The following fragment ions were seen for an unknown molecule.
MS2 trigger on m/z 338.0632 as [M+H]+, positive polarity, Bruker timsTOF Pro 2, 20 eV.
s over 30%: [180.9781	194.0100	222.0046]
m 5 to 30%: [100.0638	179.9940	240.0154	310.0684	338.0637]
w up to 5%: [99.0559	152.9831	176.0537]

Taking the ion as [M+H]+, the neutral mass is 338.0632 - 1.0073 = 337.0559 Da.
formula_candidates=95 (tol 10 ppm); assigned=C14H15N3O3S2; error=+1.3 ppm; rdbe=9
Fragment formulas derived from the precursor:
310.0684 C13H16N3O2S2+, loss of carbon monoxide (CO)
240.0154 C10H10NO2S2+, loss of C4H6N2O
222.0046 C10H8NOS2+, loss of C4H8N2O2
194.0100 C9H8NS2+, loss of C5H8N2O3
179.9940 C8H6NS2+, loss of C6H10N2O3
100.0638 C4H8N2O+, loss of C10H8NO2S2
99.0559 C4H7N2O+, loss of C10H9NO2S2
Candidate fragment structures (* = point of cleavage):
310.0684 *CN(CCN*)S(=O)(=O)c1nc(C)sc1-c1ccccc1
240.0154 *S(=O)(=O)c1nc(C)sc1-c1ccccc1
100.0638 *N1CCNC(=O)C1
99.0559 *N1CCNC(=O)C1
Everything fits 4-[(2-methyl-5-phenyl-1,3-thiazol-4-yl)sulfonyl]piperazin-2-one, C14H15N3O3S2, SMILES Cc1nc(S(=O)(=O)N2CCNC(=O)C2)c(-c2ccccc2)s1.
